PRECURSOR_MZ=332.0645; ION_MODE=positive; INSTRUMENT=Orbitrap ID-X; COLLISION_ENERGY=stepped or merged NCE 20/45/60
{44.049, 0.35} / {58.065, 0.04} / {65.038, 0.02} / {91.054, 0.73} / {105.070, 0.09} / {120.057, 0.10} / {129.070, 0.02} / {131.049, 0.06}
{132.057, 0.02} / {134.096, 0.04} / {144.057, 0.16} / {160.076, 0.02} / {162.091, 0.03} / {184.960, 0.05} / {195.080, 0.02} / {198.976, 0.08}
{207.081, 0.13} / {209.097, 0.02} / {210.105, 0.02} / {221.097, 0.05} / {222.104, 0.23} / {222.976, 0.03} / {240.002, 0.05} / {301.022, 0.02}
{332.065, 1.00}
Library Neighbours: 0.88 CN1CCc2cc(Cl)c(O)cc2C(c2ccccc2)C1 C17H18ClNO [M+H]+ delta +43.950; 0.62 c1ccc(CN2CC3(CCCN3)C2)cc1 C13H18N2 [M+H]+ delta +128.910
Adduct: [M+H]+
Formula: C17H18BrNO
Fragments: 222.104 C16H14O+, 91.054 C7H7+, 44.049 C2H6N+
Diagnostic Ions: 91.054 = benzyl/tropylium
Smiles: CN1CCc2cc(Br)c(O)cc2C(c2ccccc2)C1
